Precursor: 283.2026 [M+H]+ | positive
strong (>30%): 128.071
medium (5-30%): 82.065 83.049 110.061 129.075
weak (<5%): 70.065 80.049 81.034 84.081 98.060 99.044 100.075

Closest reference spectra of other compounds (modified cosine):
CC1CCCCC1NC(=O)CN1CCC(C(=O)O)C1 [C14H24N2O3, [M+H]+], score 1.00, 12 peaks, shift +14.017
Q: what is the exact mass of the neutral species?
282.1943
Formula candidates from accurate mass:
C15H26N2O3 (+3.5 ppm), C13H23FN6 (-5.3 ppm), C9H27N6O2P (+7.1 ppm), C8H23FN8O2 (+8.9 ppm); 11 CHNOPSFCl formulas within 10 ppm
Which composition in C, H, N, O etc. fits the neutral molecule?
C15H26N2O3
Major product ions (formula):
128.071 C6H10NO2+; 110.061 C6H8NO+; 83.049 C5H7O+; 82.065 C5H8N+
Please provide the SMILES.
CC1CCCC(NC(=O)CN2CCC(C(=O)O)C2)C1C
Which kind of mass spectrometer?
Bruker timsTOF Pro 2
CE:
60 eV
CCS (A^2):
176.1
